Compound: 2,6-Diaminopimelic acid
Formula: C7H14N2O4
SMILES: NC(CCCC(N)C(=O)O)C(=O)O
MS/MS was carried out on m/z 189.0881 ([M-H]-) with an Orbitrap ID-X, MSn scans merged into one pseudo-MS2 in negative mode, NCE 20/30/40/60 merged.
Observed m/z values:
72.0088 7 C2H2NO2-
72.0453 3 C3H6NO-
74.0244 3 C2H4NO2-
97.0770 2 C5H9N2-
111.0449 11 C6H7O2-
126.0556 4 C6H8NO2-
127.0875 13 C6H11N2O-
128.0715 51 C6H10NO2-
145.0974 3 C6H13N2O2-
171.0771 28 C7H11N2O3-
172.0610 3 C7H10NO4-
189.0872 100 C7H13N2O4-
